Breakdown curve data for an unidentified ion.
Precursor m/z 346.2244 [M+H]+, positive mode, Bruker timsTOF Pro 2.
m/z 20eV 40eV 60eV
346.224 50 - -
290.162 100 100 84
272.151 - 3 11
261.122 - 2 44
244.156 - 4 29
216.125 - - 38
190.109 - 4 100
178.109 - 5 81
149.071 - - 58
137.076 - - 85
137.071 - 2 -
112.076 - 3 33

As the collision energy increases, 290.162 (C14H20N5O2+) gives way to 190.109 (C9H12N5+) as the dominant ion.
1. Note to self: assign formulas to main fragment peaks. 290.162 C14H20N5O2+; 272.151 C14H18N5O+; 261.122 C12H15N5O2+; 244.156 C13H18N5+; 216.125 C11H14N5+; 190.109 C9H12N5+; 178.109 C8H12N5+; 112.076 C6H10NO+
2. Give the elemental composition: C18H27N5O2
3. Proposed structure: CCCc1cc(N2CCC(C(=O)OC(C)(C)C)CC2)n2ncnc2n1
